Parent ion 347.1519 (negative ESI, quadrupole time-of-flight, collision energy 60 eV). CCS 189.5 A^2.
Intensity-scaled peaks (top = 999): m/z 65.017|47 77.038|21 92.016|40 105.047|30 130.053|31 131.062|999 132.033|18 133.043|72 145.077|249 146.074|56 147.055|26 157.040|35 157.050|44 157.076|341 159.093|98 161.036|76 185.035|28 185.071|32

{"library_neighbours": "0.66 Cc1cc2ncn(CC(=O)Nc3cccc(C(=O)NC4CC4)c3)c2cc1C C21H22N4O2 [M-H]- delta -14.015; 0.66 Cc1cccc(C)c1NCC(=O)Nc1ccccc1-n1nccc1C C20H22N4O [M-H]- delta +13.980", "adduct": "[M-H]-", "formula": "C20H20N4O2", "groups": "amide; aniline nitrogen; benzene ring; furan; pyrazole", "smiles": "Cc1cccc2c1N(C1CC1)CCN2C(=O)c1cc(-c2ccco2)[nH]n1"}
